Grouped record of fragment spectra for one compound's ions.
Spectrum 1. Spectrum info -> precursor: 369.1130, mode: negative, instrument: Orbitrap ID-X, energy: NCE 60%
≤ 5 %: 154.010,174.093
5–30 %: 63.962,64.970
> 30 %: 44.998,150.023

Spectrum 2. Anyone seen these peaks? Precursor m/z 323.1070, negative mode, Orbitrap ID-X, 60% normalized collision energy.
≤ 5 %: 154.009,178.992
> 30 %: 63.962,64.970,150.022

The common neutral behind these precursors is 324.1148 from 369.1130 as [M+HCOO]-; 324.1143 from 323.1070 as [M-H]-.
Question: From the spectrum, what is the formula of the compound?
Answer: C15H20N2O4S
Question: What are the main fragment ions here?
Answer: from the [M-H]- precursor, 64.970 HO2S-, 63.962 O2S-
Question: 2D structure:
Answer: O=S(=O)(c1ccc(C)c(C(=O)NC2CC2)c1)N1CCOCC1
